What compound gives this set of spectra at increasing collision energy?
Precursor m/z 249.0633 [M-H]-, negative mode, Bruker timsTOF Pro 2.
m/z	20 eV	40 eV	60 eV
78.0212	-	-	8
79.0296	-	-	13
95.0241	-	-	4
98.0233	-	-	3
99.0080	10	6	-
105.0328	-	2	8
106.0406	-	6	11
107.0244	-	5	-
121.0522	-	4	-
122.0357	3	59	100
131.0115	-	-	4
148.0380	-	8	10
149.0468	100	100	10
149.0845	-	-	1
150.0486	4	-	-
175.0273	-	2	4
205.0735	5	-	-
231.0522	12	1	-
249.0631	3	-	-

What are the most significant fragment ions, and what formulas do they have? 231.0522 C10H7N4O3-; 149.0468 C6H5N4O-; 106.0406 C5H4N3-; 99.0080 C4H3O3-
Molecular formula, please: C10H10N4O4
What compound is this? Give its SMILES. O=C(O)CCC(=O)Nc1ccc2[nH]c(=O)[nH]c2n1
